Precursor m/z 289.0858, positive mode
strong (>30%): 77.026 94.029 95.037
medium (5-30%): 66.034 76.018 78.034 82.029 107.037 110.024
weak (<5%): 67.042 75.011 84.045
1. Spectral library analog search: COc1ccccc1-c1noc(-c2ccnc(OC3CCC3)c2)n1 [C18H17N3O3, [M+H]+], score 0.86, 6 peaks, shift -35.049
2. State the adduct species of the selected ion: [M+H]+
3. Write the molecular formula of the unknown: C11H16N2O5S
4. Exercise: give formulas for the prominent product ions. 107.037 C6H5NO+, 95.037 C5H5NO+, 94.029 C5H4NO+, 82.029 C4H4NO+, 78.034 C5H4N+, 77.026 C5H3N+, 76.018 C5H2N+, 66.034 C4H4N+
5. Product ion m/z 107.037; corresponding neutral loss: C5H12NO4S
6. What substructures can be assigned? carboxylic acid, sulfonamide, pyridine
7. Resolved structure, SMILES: CCOc1ccc(S(=O)(=O)N(C)CCC(=O)O)cn1
8. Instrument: Bruker timsTOF Pro 2
9. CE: 60 eV
10. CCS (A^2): 160.8
